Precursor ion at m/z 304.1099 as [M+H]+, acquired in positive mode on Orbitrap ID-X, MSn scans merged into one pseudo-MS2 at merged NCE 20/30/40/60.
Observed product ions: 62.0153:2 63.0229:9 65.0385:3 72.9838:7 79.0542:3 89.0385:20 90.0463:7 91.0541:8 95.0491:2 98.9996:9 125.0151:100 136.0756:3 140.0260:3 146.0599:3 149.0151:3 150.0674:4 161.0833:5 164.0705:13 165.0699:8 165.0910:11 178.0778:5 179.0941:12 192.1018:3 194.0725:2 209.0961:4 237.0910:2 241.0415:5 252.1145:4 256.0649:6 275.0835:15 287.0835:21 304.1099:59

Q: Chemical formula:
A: C17H18ClNO2
Q: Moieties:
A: methoxy; secondary amine; benzene ring; aryl chloride
Q: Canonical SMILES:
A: C1(c2ccc(Cl)cc2)NCCc2cc(OC)c(OC)cc21
